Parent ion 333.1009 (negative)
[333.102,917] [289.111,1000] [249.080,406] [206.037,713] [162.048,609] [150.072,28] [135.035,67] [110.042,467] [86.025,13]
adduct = [M-H]-
formula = C15H15FN4O4
precursor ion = C15H14FN4O4-
fragments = 289.111 C14H14FN4O2-; 249.080 C11H10FN4O2-; 162.048 C8H5FN3-
smiles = O=C(O)CC1CN(C(=O)c2cnn(-c3ccc(F)cc3)n2)CCO1
name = 2-{4-[2-(4-fluorophenyl)-2H-1,2,3-triazole-4-carbonyl]morpholin-2-yl}acetic acid
instrument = Bruker timsTOF Pro 2
collision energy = 20 eV
ccs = 174.0
